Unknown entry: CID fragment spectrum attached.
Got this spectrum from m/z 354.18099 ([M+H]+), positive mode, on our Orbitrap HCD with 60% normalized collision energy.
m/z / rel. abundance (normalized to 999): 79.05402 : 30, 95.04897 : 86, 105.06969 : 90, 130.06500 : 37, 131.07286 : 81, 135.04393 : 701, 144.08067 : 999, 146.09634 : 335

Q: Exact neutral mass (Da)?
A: 353.1739
Q: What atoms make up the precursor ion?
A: C20H24N3O3+
Q: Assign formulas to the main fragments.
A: 146.09634 C10H12N+; 144.08067 C10H10N+; 135.04393 C8H7O2+; 105.06969 C8H9+; 95.04897 C6H7O+
Q: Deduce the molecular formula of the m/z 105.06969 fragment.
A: C8H9+
Q: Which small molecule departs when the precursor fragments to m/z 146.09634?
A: C10H12N2O3
Q: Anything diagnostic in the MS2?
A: 135.04393 = methylenedioxybenzyl or methoxybenzoyl
Q: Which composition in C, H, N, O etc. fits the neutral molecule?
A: C20H23N3O3
Q: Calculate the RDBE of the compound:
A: 11
Q: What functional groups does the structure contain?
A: amide; methoxy; tertiary amine; benzene ring
Q: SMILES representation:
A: COc1ccccc1C(=O)NCC(=O)NC1CN(C)Cc2ccccc21
